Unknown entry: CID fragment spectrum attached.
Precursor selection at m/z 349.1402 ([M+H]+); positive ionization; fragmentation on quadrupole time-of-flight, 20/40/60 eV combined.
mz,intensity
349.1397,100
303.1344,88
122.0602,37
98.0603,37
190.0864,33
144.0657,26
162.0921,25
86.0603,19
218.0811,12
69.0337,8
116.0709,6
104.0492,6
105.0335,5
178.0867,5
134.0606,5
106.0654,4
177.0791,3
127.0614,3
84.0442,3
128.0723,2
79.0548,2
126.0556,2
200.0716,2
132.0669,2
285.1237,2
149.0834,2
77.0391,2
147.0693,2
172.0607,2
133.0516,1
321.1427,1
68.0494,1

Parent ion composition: C17H21N2O6+
Looking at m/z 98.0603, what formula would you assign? C5H8NO+
Which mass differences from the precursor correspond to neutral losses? CH2O2 (formic acid (or H2O + CO)) to 303.1344
Proposed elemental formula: C17H20N2O6
2D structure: O=C(O)C1CN(C(=O)COc2cccc(N3CCCC3=O)c2)CCO1
Name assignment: 4-{2-[3-(2-oxopyrrolidin-1-yl)phenoxy]acetyl}morpholine-2-carboxylic acid
